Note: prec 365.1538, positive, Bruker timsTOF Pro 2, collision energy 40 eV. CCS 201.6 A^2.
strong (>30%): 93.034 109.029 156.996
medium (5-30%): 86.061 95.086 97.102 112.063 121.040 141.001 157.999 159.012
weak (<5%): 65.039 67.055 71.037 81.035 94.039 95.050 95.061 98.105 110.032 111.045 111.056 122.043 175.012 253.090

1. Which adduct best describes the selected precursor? [M+H]+
2. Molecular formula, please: C18H24N2O4S
3. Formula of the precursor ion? C18H25N2O4S+
4. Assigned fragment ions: 156.996 C6H5O3S+; 141.001 C6H5O2S+; 97.102 C7H13+; 95.086 C7H11+; 93.034 C6H5O+
5. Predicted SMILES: Cc1noc(NS(=O)(=O)c2ccc(OCC3CCCCC3)cc2)c1C
